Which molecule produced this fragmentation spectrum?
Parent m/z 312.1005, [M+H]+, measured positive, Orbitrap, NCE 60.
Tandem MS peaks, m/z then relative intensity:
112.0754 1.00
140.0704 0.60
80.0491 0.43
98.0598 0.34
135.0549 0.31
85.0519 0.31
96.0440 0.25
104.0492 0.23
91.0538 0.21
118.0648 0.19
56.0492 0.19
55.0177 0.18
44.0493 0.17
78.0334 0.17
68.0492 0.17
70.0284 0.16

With [M+H]+ as the ion type, we get M = 312.1005 - 1.0073 = 311.0932.
Mass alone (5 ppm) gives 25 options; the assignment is C13H17N3O4S, error -2.4 ppm, RDBE 7.
Given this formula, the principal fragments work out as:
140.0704 C7H10NO2+, loss of C6H8N2O2S
135.0549 C7H7N2O+, loss of C6H11NO3S
112.0754 C6H10NO+, loss of C7H8N2O3S
98.0598 C5H8NO+, loss of C8H10N2O3S
96.0440 C5H6NO+, loss of C8H12N2O3S
85.0519 C4H7NO+, loss of C9H11N2O3S
80.0491 C5H6N+, loss of C8H12N2O4S
Final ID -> C1CC12COCCN2C(=O)c1ccc(S(=O)(=O)NC)nc1 | C13H17N3O4S
